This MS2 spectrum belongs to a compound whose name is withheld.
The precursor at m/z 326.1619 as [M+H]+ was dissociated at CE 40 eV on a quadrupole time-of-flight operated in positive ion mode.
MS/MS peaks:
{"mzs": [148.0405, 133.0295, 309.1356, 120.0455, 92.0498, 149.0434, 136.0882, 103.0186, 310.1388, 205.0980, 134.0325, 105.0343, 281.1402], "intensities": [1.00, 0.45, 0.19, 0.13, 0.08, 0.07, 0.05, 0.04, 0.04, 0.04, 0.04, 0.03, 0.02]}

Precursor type [M+H]+; M(neutral) = 326.1619 - 1.0073 = 325.1546 Da.
My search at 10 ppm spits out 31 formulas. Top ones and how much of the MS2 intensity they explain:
C14H20FN5O3 -1.2 ppm, 95%
C17H19N5O2 +2.3 ppm, 95%
C16H23NO6 +6.4 ppm, 97%
C14H23N5O2S -8.1 ppm, 97%
Spectrum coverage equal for C17H19N5O2 and C16H23NO6. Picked C17H19N5O2, +2.3 ppm, RDBE 11.
Which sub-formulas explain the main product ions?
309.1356 C17H17N4O2+, loss of ammonia (H3N)
205.0980 C11H13N2O2+, loss of C6H7N3
148.0405 C8H6NO2+, loss of C9H14N4
136.0882 C7H10N3+, loss of C10H10N2O2
133.0295 C8H5O2+, loss of C9H15N5
120.0455 C7H6NO+, loss of C10H14N4O
105.0343 C7H5O+, loss of C10H15N5O; benzoyl
103.0186 C7H3O+, loss of C10H17N5O
92.0498 C6H6N+, loss of C11H14N4O2
Which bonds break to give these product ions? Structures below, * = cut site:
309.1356 *C(=O)c1cccc(C(=O)N2CCCN(c3cccnn3)CC2)c1
148.0405 *C(=O)c1cccc(C(N)=O)c1
133.0295 *C(=O)c1cccc(C(*)=O)c1
120.0455 *c1cccc(C(N)=O)c1
Output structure NC(=O)c1cccc(C(=O)N2CCCN(c3cccnn3)CC2)c1, formula C17H19N5O2.
